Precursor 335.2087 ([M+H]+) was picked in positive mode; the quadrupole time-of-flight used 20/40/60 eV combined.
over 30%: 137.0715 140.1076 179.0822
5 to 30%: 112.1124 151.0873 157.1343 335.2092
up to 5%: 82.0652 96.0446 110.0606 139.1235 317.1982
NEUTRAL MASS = 334.2005
PRECURSOR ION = C17H27N4O3+
FORMULA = C17H26N4O3
SMILES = CC(CNC(=O)CCc1c(C)nc(C)[nH]c1=O)N1CCCCC1=O
